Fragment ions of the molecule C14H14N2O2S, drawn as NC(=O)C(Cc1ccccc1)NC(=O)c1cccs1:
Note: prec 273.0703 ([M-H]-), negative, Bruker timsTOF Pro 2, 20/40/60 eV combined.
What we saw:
82.996 18
98.013 51
116.051 2
126.001 42
146.061 17
161.072 12
182.015 28
189.067 100
273.070 64
